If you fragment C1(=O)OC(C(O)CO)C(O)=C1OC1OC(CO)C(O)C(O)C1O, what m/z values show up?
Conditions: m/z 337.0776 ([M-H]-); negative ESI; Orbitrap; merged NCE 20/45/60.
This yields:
**W below 5%** 113.0241 [C5H5O3-], 99.0084 [C4H3O3-], 85.0291 [C4H5O2-], 71.0135 [C3H3O2-]
**M 5-30%** 277.0555 [C10H13O9-], 174.0167 [C6H6O6-], 113.9955 [C4H2O4-]
**S above 30% of base peak** 337.0761 [C12H17O11-]
